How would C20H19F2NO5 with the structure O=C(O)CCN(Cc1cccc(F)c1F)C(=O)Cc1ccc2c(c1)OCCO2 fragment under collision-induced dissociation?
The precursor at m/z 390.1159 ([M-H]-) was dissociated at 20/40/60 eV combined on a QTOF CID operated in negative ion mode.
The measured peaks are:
m/z=214.069; i=100 | m/z=113.022; i=44 | m/z=121.030; i=8 | m/z=318.096; i=6 | m/z=93.016; i=6 | m/z=149.029; i=5 | m/z=390.117; i=5
